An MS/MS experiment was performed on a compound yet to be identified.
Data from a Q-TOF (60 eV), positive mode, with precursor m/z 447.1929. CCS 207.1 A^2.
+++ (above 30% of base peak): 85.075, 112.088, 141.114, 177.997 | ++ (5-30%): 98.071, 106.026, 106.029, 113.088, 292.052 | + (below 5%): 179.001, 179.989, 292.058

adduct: [M+Na]+
formula: C21H32N2O5S
smiles: CC(C)CC(NC(=O)CCc1ccc(S(=O)(=O)N2CCCCCC2)cc1)C(=O)O
